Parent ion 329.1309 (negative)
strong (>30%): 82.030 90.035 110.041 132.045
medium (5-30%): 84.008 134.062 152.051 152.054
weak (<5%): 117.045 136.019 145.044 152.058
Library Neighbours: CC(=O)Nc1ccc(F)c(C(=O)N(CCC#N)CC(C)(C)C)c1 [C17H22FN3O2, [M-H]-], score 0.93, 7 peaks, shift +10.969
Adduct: [M-H]-
Candidate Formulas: C18H19FN2O3 (+0.6 ppm), C13H28ClO5P (+5.7 ppm), C15H23FN2O3S (-9.6 ppm); 58 CHNOPSFCl formulas within 10 ppm
Formula: C18H19FN2O3
Precursor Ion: C18H18FN2O3-
Smiles: CC(=O)Nc1ccc(F)c(C(=O)NCC(O)Cc2ccccc2)c1
Name: 5-acetamido-2-fluoro-N-(2-hydroxy-3-phenylpropyl)benzamide
Instrument: Bruker timsTOF Pro 2
Collision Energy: 60 eV
Ccs: 177.6
